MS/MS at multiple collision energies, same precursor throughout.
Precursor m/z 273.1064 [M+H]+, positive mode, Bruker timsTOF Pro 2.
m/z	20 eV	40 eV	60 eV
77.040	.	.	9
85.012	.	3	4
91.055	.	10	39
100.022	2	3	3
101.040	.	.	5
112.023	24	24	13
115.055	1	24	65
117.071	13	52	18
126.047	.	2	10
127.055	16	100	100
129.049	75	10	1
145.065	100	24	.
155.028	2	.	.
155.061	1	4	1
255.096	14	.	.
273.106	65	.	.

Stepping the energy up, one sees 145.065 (C10H9O+) lose its lead to 127.055 (C10H7+).
fragments: 255.096 C15H15N2S+; 145.065 C10H9O+; 129.049 C5H9N2S+; 127.055 C10H7+; 126.047 C10H6+; 117.071 C9H9+; 115.055 C9H7+; 112.023 C5H6NS+
formula: C15H16N2OS
smiles: O=C(NCCc1cscn1)C1CC1c1ccccc1
